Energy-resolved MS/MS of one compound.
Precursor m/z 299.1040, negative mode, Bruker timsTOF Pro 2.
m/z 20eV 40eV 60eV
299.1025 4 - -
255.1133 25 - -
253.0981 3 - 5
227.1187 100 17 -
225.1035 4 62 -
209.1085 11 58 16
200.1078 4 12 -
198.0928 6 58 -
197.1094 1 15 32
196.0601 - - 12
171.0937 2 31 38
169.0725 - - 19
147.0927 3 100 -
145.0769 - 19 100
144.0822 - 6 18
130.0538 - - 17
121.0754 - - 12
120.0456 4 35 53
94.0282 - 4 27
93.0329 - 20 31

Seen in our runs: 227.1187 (C14H15N2O-) tops the low-energy scan, 145.0769 (C9H9N2-) tops the high-energy scan.
1. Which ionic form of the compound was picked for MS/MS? [M-H]-
2. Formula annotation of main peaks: 255.1133 C15H15N2O2-, 227.1187 C14H15N2O-, 225.1035 C14H13N2O-, 209.1085 C14H13N2-, 197.1094 C13H13N2-, 196.0601 C9H10NO4-, 171.0937 C11H11N2-, 147.0927 C9H11N2-
3. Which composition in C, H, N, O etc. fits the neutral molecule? C16H16N2O4
4. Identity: 5-(4,5-dimethylpyridine-2-carbonyl)-4H,5H,6H,7H-furo[3,2-c]pyridine-4-carboxylic acid
5. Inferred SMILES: Cc1cnc(C(=O)N2CCc3occc3C2C(=O)O)cc1C
